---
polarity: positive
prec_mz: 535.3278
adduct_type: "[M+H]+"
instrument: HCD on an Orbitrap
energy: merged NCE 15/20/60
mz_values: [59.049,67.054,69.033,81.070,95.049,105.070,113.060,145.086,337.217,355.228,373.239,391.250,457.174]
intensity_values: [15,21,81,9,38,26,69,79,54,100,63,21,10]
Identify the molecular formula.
C30H46O8
So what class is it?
Steroids and steroid derivatives
What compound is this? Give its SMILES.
COC1CC(OC2CCC3(C)C4CCC5(C)C(C6=CC(=O)OC6)CCC5(O)C4CCC3(O)C2)OC(C)C1O
Structure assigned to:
Periplocymarin
